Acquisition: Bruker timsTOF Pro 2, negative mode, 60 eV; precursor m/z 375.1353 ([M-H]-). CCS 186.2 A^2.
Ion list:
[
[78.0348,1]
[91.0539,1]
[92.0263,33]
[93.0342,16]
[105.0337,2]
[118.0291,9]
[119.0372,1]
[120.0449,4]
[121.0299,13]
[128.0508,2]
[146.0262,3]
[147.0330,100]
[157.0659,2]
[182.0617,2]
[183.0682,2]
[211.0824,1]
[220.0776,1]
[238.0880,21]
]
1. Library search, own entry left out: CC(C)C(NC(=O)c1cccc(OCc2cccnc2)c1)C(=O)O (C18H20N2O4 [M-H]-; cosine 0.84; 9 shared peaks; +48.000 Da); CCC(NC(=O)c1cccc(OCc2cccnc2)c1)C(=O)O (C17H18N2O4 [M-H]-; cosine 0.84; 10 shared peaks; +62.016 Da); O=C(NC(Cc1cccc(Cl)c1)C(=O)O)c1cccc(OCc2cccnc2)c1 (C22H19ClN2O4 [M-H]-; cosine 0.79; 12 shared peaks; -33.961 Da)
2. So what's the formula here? C22H20N2O4
3. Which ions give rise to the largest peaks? 238.0880 C15H12NO2-; 147.0330 C8H5NO2-; 121.0299 C7H5O2-; 120.0449 C7H6NO-; 118.0291 C7H4NO-; 93.0342 C6H5O-; 92.0263 C6H4O-
4. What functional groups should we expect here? carboxylic acid, amide, benzene ring, pyridine
5. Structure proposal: O=C(NC(Cc1ccccc1)C(=O)O)c1cccc(OCc2cccnc2)c1
